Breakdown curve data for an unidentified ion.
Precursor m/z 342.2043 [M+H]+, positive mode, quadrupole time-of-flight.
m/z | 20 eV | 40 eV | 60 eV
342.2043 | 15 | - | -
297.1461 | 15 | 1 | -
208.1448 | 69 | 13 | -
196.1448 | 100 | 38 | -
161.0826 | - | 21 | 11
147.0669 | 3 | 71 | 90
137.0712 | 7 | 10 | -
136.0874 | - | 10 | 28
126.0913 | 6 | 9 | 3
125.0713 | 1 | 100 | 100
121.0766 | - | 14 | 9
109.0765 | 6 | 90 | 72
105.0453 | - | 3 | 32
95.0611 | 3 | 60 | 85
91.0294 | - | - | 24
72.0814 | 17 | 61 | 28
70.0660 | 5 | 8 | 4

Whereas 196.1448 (C10H18N3O+) is the most intense fragment under gentle conditions, 125.0713 (C6H9N2O+) prevails under harsh ones.
Question: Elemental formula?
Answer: C17H23N7O
Question: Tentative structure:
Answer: CCN1CCOC(CNc2nc(C)cc(C#N)n2)C1c1cnn(C)c1
